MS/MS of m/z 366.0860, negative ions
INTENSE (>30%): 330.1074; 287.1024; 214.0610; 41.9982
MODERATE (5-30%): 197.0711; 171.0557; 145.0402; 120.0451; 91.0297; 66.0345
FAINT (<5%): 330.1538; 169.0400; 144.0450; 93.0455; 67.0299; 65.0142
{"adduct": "[M+Cl]-", "formula": "C16H17N3O5", "smiles": "O=C(Nc1ccn(C2CC(O)C(CO)O2)c(=O)n1)c1ccccc1", "name": "N4-Benzoyl-2'-deoxycytidine", "instrument": "Orbitrap ID-X, MSn scans merged into one pseudo-MS2", "collision_energy": "merged NCE 15/20/40/60"}
